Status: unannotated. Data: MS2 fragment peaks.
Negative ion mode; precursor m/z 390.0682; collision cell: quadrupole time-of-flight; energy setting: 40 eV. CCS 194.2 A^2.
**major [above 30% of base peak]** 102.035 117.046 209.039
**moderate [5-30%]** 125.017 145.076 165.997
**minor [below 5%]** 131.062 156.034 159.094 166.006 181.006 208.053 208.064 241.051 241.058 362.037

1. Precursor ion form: [M-H]-
2. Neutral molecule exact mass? 391.0757
3. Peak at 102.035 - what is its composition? C7H4N-
4. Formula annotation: C18H18ClN3O3S
5. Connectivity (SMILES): CCN(CC(=O)NCc1ccc(Cl)cc1)S(=O)(=O)c1cccc(C#N)c1
6. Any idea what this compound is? N-[(4-chlorophenyl)methyl]-2-(N-ethyl-3-cyanobenzenesulfonamido)acetamide
